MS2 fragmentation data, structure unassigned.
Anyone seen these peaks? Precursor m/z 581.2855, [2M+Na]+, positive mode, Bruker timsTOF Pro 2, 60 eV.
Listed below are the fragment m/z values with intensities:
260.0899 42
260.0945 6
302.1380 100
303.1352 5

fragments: 260.0899 C12H15NNaO4+
formula: C15H21NO4
smiles: COc1ccc(CC(=O)NCCC(=O)OC(C)C)cc1
name: propan-2-yl 3-[2-(4-methoxyphenyl)acetamido]propanoate
